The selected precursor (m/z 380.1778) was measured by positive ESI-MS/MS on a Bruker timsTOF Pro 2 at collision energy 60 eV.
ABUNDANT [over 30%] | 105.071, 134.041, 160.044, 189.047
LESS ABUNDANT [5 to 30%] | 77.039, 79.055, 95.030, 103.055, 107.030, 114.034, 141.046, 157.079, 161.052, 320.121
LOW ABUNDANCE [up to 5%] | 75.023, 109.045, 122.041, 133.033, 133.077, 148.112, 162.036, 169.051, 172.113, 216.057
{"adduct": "[M+H]+", "formula": "C22H22FN3O2", "fragments": "189.047 C10H6FN2O+, 161.052 C9H6FN2+, 160.044 C9H5FN2+, 95.030 C6H4F+, 79.055 C6H7+", "groups": "amide; benzene ring; aryl fluoride", "smiles": "CCc1ccc(N(C(=O)c2nn(-c3ccc(F)cc3)ccc2=O)C(C)C)cc1"}
